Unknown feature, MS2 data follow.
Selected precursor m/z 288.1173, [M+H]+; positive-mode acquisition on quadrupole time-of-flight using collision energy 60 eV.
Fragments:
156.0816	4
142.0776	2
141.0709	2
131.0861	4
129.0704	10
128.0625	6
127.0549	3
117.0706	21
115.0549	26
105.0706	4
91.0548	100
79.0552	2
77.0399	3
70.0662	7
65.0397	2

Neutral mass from [M+H]+: 288.1173 - 1.0073 = 287.1100 Da.
Of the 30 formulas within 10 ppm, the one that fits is C15H17N3OS (+2.8 ppm, RDBE 9).
Breaking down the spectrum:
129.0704 C10H9+, loss of C5H9N3OS
117.0706 C9H9+, loss of C6H9N3OS
115.0549 C9H7+, loss of C6H11N3OS
91.0548 C7H7+, loss of C8H11N3OS; benzyl/tropylium
70.0662 C4H8N+, loss of C11H10N2OS; pyrrolinium (proline/pyrrolidine immonium)
Bond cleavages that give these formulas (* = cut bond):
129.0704 *CC(*)CCc1ccccc1
117.0706 *C(*)CCc1ccccc1
115.0549 *C(*)CCc1ccccc1
91.0548 *Cc1ccccc1
Structure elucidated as C1CCC(CCc2ccccc2)N1C(=O)c1cnns1; its formula is C15H17N3OS.
